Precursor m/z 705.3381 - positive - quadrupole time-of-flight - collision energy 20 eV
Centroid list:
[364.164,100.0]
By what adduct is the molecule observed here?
[2M+Na]+
What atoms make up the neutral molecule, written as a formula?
C19H23N3O3
